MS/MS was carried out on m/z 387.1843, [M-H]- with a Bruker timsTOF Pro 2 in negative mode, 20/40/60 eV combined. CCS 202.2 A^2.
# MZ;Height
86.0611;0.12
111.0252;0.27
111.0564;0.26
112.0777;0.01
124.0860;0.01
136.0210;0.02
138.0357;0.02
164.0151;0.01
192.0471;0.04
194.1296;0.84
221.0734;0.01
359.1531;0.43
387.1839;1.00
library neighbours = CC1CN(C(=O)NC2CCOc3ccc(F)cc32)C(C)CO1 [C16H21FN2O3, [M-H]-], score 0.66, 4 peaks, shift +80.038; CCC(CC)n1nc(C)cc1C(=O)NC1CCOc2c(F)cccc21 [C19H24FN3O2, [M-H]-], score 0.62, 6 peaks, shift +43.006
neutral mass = 388.1911
candidate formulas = C19H32O6S (-1.0 ppm), C20H25FN4O3 (+1.3 ppm), C15H26ClFN8O (+3.5 ppm), C20H28ClF3N2 (+5.8 ppm), C14H32N2O8S (+9.4 ppm); 87 CHNOPSFCl formulas within 10 ppm
formula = C20H25FN4O3
fragments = 359.1531 C18H20FN4O3-; 194.1296 C10H16N3O-; 111.0564 C5H7N2O-; 111.0252 C6H4FO-; 86.0611 C4H8NO-
neutral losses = C2H4 (ethylene) to 359.1531
groups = urea; benzene ring; piperidine; aryl fluoride
smiles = CC(C)c1nc(C2CCN(C(=O)NC3CCOc4ccc(F)cc43)CC2)no1
